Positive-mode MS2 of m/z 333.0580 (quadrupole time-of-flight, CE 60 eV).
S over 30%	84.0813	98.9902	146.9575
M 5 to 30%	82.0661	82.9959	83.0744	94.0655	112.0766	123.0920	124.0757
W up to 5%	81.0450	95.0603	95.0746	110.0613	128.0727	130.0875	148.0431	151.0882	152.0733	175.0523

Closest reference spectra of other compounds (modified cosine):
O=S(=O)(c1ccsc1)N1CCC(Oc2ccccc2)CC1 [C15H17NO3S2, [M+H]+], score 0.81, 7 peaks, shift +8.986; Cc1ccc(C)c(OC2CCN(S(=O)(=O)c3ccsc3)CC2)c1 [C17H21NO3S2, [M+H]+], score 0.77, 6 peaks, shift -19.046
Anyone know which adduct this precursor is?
[M+H]+
Monoisotopic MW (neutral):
332.0501
What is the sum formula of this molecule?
C12H16N2O5S2
Formula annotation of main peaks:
146.9575 C4H3O2S2+, 112.0766 C6H10NO+, 94.0655 C6H8N+, 84.0813 C5H10N+, 82.9959 C4H3S+
Precursor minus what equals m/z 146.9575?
C8H14N2O3
Any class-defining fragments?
84.0813 = tetrahydropyridinium (piperidine type)
Putative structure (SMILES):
C(=O)(O)C1CCCN(C(=O)CNS(=O)(=O)c2cccs2)C1
